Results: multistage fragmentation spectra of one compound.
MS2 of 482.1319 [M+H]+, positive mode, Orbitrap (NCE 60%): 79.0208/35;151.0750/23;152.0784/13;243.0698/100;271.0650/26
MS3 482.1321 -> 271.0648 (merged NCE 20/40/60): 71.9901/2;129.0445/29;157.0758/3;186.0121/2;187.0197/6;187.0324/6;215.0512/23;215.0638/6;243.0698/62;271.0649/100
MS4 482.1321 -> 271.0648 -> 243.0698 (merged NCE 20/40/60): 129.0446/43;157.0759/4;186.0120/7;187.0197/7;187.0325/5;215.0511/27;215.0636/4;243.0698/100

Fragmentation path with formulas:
C23H24N5O3S2+ -(C10H13NO2S)-> C13H11N4OS+ -(CO)-> C12H11N4S+
- Best-fit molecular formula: C23H23N5O3S2
- Suggested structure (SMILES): CCOC(=O)c1c(NC(=O)CSc2nnc3c4ccccc4n(CC)c3n2)sc2c1CCC2
